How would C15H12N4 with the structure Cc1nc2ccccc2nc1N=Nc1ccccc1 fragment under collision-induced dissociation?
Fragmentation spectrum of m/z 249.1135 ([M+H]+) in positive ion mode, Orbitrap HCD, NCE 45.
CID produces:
>30%: 95.0489	104.0491	119.0603	146.0712 | 5-30%: 80.0494	105.0445 [C6H5N2+]	129.0444 [C8H5N2+]	144.0682 [C9H8N2+]	232.0869 [C15H10N3+]
